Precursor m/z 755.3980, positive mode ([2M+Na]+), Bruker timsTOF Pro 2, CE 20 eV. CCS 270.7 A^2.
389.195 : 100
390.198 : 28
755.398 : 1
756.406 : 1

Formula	C21H26N4O2
Fragments	389.195 C21H26N4NaO2+
Rdbe	11
